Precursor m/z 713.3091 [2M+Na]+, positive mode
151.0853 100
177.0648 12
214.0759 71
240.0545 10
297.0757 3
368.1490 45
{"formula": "C17H20FN5O2", "fragments": "368.1490 C17H20FN5NaO2+, 240.0545 C11H8FN3NaO+", "smiles": "n1c(NC(=O)NCC(=O)NCC2CC2)cc(C)n1-c1cccc(F)c1", "name": "N-(cyclopropylmethyl)-2-({[1-(3-fluorophenyl)-5-methyl-1H-pyrazol-3-yl]carbamoyl}amino)acetamide", "instrument": "Bruker timsTOF Pro 2", "collision_energy": "60 eV", "ccs": "275.1"}
